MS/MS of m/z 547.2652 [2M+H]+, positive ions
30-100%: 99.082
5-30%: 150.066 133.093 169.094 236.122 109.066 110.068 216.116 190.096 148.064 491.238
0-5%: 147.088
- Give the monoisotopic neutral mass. 273.1289
- Deduce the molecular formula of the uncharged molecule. C12H17F2N3O2
- Product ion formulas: 150.066 C7H8N3O+, 99.082 C6H11O+
- Connectivity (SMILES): Cc1[nH]nc(C(F)F)c1NC(=O)C1OC(C)CC1C
- MS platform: Bruker timsTOF Pro 2
- Which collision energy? 60 eV
- CCS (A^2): 219.9
